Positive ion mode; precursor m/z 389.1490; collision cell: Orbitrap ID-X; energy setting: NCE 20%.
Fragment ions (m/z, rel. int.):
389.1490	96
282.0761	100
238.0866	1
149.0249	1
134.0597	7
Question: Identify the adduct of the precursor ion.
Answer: [M+H]+
Question: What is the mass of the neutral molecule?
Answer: 388.1423
Question: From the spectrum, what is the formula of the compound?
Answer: C23H20N2O4
Question: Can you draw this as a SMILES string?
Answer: Cc1ccc(C(=O)N(C)c2ccccc2)cc1NC(=O)c1ccc2c(c1)OCO2
